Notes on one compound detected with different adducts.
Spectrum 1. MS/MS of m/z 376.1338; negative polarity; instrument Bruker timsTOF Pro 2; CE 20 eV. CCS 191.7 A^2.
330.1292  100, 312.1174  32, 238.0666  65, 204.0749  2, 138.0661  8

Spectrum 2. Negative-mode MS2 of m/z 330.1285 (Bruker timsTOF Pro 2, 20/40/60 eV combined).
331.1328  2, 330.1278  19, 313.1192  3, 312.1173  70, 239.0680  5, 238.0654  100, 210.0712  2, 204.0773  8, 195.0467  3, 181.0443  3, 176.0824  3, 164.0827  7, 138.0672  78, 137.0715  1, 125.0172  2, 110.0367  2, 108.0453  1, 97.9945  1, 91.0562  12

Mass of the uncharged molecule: 331.1356 from 376.1338 as [M+HCOO]-, 331.1358 from 330.1285 as [M-H]-.
Molecular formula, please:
C17H21N3O2S
Determine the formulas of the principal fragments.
from the [M-H]- precursor, 312.1173 C17H18N3OS-; 238.0654 C10H12N3O2S-; 181.0443 C8H9N2OS-; 91.0562 C7H7-
Best-matching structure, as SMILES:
C(NC(=O)C1CCCN1c1nccs1)C(O)Cc1ccccc1
